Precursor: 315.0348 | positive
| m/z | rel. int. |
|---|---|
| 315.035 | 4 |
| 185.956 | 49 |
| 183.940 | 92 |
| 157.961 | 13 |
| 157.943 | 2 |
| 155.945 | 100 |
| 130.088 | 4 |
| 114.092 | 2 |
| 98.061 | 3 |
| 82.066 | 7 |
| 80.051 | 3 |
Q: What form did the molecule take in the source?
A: [M+H]+
Q: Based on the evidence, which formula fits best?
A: C12H15BrN2O3
Q: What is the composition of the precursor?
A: C12H16BrN2O3+
Q: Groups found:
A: amide; alcohol; methoxy; pyridine; pyrrolidine; aryl bromide
Q: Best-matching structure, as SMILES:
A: COC1CC(CO)N(C(=O)c2cncc(Br)c2)C1
Q: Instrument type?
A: Bruker timsTOF Pro 2
Q: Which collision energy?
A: 40 eV
Q: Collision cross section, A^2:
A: 163.7
